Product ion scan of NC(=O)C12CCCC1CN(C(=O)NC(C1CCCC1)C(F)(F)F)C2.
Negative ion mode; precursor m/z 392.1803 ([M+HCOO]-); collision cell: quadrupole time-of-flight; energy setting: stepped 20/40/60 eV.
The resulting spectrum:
- >30%: 153.103 [C8H13N2O-] / 346.174 [C16H23F3N3O2-]
- 5-30%: 110.061 [C6H8NO-]
CCS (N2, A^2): 194.5
